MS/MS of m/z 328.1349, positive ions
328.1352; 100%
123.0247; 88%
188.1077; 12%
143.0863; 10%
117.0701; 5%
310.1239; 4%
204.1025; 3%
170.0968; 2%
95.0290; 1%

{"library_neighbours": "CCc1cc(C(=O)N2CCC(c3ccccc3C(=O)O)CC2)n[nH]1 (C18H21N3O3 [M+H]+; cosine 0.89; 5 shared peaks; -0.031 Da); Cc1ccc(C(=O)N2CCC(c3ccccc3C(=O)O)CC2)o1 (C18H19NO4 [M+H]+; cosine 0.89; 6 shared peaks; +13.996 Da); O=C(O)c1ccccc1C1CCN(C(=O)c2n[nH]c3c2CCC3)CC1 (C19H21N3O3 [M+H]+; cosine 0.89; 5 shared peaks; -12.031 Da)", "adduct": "[M+H]+", "formula": "C19H18FNO3", "precursor_ion": "C19H19FNO3+", "fragments": "310.1239 C19H17FNO2+, 123.0247 C7H4FO+, 117.0701 C9H9+", "rdbe": "11", "smiles": "O=C(O)c1ccccc1C1CCN(C(=O)c2ccc(F)cc2)CC1", "instrument": "Bruker timsTOF Pro 2", "collision_energy": "20 eV", "ccs": "177.1"}
